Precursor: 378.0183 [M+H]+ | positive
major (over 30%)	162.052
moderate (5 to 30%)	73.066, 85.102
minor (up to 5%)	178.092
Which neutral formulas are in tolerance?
C15H11ClF3NO3S (+2.6 ppm), C21H3F4NO2 (+2.7 ppm), C16H6F3N3O3S (+7.5 ppm); 174 CHNOPSFCl formulas within 10 ppm
Provide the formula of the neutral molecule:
C15H11ClF3NO3S
Name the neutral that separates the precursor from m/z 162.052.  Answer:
C8H5ClO3S
Any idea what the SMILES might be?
c1cc(NC(=O)CS(=O)(=O)c2ccc(Cl)cc2)ccc1C(F)(F)F
MS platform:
Bruker timsTOF Pro 2
CE:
20 eV
CCS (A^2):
197.0
